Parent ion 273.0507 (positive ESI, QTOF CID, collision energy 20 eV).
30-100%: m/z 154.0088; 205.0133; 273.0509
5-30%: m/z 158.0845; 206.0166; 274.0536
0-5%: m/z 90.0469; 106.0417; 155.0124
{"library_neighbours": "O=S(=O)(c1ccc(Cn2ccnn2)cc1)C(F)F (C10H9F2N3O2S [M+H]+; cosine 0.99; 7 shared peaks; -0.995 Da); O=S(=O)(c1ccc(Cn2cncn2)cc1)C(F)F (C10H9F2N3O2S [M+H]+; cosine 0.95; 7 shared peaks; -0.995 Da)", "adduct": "[M+H]+", "neutral_mass": "272.0431", "formula": "C11H10F2N2O2S", "fragments": "205.0133 C8H7F2O2S+", "groups": "sulfone; benzene ring; pyrazole", "smiles": "FC(F)S(=O)(=O)c1ccc(Cn2cccn2)cc1"}
